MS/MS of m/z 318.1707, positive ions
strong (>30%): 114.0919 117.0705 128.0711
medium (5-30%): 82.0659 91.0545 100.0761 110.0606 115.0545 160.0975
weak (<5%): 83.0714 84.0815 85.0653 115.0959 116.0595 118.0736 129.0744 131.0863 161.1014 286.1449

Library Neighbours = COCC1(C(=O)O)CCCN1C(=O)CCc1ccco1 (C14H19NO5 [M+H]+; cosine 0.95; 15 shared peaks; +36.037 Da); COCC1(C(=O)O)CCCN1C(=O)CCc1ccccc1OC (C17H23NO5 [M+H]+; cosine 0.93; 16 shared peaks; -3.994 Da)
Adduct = [M+H]+
Candidate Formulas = C13H26F3NO2S (-0.7 ppm), C11H20F5N5 (-1.5 ppm), C18H23NO4 (+2.3 ppm), C8H24FN7O3S (-3.5 ppm), C9H22F3N7S (+7.8 ppm); 26 CHNOPSFCl formulas within 10 ppm
Formula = C18H23NO4
Fragments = 160.0975 C7H14NO3+, 128.0711 C6H10NO2+, 117.0705 C9H9+, 115.0545 C9H7+, 114.0919 C6H12NO+, 110.0606 C6H8NO+, 100.0761 C5H10NO+, 82.0659 C5H8N+
Smiles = COCC1(C(=O)O)CCCN1C(=O)CCC=Cc1ccccc1
Instrument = Bruker timsTOF Pro 2
Collision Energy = 40 eV
Ccs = 170.9
